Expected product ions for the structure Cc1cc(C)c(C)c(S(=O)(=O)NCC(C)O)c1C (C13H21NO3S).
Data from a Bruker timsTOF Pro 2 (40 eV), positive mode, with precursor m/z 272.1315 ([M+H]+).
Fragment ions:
(77.0387, 4) <C6H5+>|(79.0539, 6)|
(91.0542, 18)|(93.0697, 5)|
(103.0545, 4)|(105.0702, 45)|
(115.0546, 8) <C9H7+>|(117.0701, 12) <C9H9+>|
(118.0778, 13) <C9H10+>|(131.0858, 7) <C10H11+>|
(133.1018, 100) <C10H13+>
Ion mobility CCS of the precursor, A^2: 166.2
